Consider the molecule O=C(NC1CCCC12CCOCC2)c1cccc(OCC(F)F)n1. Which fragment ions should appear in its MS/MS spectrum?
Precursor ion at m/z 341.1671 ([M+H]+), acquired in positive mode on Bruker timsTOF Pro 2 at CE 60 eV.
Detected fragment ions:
strong (>30%): 93.0210 94.0290 95.0862 158.0417
medium (5-30%): 77.0388 79.0540 91.0544 93.0696
weak (<5%): 81.0706 105.0704 110.0395 176.0522
